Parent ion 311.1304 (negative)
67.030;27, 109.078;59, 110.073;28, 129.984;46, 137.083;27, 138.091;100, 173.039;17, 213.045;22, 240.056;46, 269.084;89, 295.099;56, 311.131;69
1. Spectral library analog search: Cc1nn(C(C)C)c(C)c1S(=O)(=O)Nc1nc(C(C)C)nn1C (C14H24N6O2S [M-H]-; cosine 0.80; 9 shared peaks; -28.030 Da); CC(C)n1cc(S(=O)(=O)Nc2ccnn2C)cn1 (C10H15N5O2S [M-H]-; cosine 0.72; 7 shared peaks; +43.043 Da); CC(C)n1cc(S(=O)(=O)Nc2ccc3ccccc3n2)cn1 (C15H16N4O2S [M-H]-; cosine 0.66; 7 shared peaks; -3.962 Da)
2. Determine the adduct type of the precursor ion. [M-H]-
3. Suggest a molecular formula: C12H20N6O2S
4. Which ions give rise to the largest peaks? 295.099 C11H15N6O2S-; 269.084 C9H13N6O2S-; 240.056 C8H10N5O2S-; 110.073 C5H8N3-; 109.078 C6H9N2-
5. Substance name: N-[1-methyl-3-(propan-2-yl)-1H-1,2,4-triazol-5-yl]-1-(propan-2-yl)-1H-pyrazole-4-sulfonamide
6. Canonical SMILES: CC(C)c1nc(NS(=O)(=O)c2cnn(C(C)C)c2)n(C)n1
7. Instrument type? Bruker timsTOF Pro 2
8. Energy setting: 40 eV
9. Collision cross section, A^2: 176.4
